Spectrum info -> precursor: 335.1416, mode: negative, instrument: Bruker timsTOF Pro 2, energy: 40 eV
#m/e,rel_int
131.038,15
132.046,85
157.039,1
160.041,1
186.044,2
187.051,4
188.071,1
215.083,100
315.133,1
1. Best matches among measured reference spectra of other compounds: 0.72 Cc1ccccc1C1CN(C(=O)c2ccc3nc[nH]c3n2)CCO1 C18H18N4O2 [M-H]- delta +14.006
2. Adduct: [M-H]-
3. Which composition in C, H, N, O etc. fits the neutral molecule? C17H21FN2O4
4. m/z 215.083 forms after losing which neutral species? C5H9FO2
5. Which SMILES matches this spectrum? C1CC1N(CCC(=O)OCC)C(=O)c1ccc(F)c(NC(C)=O)c1
